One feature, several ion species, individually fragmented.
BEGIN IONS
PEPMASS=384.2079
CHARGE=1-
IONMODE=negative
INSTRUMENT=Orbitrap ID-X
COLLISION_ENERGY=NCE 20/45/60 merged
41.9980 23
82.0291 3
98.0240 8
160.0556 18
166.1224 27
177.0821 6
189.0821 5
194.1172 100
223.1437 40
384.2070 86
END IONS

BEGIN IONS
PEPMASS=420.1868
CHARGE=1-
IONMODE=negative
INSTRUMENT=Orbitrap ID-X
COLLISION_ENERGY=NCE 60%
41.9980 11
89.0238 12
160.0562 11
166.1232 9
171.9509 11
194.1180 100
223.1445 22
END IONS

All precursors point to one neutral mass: 385.2152 from 384.2079 as [M-H]-; 385.2174 from 420.1868 as [M+Cl]-.
{"formula": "C22H28FN3O2", "fragments": "from the [M+Cl]- precursor, 223.1445 C12H19N2O2-; 194.1180 C11H16NO2-; 166.1232 C10H16NO-; 160.0562 C10H7FN-; 41.9980 CNO-", "class": "Indoles and derivatives / Indoles", "name": "N-cycloheptyl-1-[2-(5-fluoro-1H-indol-3-yl)ethyl]-5-oxopyrrolidine-3-carboxamide", "smiles": "O=C(NC1CCCCCC1)C1CC(=O)N(CCc2c[nH]c3ccc(F)cc23)C1"}
